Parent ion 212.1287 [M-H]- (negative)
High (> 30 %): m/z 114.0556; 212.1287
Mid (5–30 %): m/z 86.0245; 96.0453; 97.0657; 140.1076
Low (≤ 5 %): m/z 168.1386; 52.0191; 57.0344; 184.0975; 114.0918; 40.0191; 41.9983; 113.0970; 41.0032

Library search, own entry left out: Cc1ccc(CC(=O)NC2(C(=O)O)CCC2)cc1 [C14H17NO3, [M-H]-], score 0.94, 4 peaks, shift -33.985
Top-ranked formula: C11H19NO3
Key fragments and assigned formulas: 140.1076 C8H14NO-, 114.0556 C5H8NO2-, 97.0657 C6H9O-, 96.0453 C5H6NO-, 86.0245 C3H4NO2-
Product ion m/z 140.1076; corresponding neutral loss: C3H4O2
In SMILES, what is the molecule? CC(C)(C)CC(=O)NC1(C(=O)O)CCC1
Which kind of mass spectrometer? Orbitrap ID-X
CE: merged NCE 20/30/60
